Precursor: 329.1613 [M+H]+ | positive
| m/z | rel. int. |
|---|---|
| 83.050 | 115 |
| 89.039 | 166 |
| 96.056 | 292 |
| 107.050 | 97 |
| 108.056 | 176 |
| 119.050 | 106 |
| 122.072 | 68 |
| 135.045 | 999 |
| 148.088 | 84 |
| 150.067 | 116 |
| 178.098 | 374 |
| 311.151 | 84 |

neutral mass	328.1535
formula	C17H20N4O3
smiles	O=C(NC1CCOCC1Nc1ccncn1)c1cccc(CO)c1
instrument	Bruker timsTOF Pro 2
collision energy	40 eV
ccs	180.6
